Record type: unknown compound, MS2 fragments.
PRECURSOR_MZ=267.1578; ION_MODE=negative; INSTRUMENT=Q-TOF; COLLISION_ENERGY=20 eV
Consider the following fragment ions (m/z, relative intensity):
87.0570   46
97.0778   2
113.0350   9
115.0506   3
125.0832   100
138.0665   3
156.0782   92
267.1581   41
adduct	[M-H]-
formula	C11H20N6O2
smiles	CC(NC(=O)C(C)n1nnnc1C(C)(C)C)C(N)=O
